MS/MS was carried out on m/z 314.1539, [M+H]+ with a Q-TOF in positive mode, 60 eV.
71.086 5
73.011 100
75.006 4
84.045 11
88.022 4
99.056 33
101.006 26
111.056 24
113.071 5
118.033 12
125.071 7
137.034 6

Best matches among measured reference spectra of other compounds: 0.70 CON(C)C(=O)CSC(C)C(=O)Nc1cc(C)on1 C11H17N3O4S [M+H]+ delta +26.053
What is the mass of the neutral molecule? 313.1460
Possible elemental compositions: C14H23N3O3S (+2.0 ppm), C12H28NO4PS (-3.3 ppm), C19H20FNO2 (-3.8 ppm), C9H24ClN7OS (+4.7 ppm), C14H20FN3O4 (+9.1 ppm); 33 CHNOPSFCl formulas within 10 ppm
Chemical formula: C14H23N3O3S
MS2 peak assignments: 118.033 C4H8NOS+; 111.056 C5H7N2O+; 101.006 C4H5OS+; 99.056 C4H7N2O+; 73.011 C3H5S+
How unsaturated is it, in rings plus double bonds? 5
Canonical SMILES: Cc1cc(NC(=O)C(C)SCC(=O)NC(C)C(C)C)no1
